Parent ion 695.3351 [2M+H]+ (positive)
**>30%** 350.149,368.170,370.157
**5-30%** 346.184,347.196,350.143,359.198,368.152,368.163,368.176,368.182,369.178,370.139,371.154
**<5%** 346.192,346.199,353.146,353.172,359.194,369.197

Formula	C21H21N3O2
Instrument	Bruker timsTOF Pro 2
Collision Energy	20 eV
Ccs	258.7
